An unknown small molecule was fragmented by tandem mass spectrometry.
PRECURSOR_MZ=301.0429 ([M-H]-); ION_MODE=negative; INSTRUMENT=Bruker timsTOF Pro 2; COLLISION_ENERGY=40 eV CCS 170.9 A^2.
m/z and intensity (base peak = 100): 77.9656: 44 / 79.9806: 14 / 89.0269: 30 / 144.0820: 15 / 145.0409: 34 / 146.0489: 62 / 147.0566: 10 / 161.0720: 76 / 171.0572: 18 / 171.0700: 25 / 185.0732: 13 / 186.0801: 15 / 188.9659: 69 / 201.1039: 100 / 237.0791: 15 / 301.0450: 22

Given [M-H]-, one obtains M = 301.0429 + 1.0073 = 302.0502 Da.
68 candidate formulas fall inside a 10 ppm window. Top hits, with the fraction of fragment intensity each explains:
C7H12F2N4O5S +1.8 ppm, 79%
C12H15ClN2O3S +3.3 ppm, 87%
C11H15N2O4PS +3.8 ppm, 81%
Of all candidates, C12H15ClN2O3S explains the product ions best (+3.3 ppm, RDBE 6).
Explained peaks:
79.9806 H2NO2S-, loss of C12H12ClNO
77.9656 NO2S-, loss of C12H14ClNO
Explained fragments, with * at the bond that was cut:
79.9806 *S(N)(=O)=O
77.9656 *S(N)(=O)=O
With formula C12H15ClN2O3S, the structure that explains the spectrum is c1(C(=O)N(C)CC(=C)C)ccc(S(N)(=O)=O)cc1Cl.
